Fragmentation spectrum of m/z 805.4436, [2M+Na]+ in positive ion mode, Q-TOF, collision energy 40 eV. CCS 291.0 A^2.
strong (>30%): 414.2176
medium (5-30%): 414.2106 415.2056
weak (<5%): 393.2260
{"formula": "C24H29N3O2", "rdbe": "12"}
